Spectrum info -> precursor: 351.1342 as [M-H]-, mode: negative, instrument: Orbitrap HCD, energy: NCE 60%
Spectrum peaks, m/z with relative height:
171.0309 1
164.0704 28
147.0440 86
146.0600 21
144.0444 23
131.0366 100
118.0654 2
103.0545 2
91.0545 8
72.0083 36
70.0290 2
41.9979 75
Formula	C20H20N2O4
Smiles	COc1ccc2c(ccn2CC(=O)NC(Cc2ccccc2)C(=O)O)c1
